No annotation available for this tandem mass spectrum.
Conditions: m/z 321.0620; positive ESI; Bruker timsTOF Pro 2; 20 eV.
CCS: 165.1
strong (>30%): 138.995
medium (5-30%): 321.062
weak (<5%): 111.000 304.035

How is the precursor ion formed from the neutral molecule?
[M+H]+
Elemental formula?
C13H12ClF3N2O2
Structure, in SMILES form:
NC(=O)C1CN(C(=O)c2cccc(Cl)c2)CC1C(F)(F)F
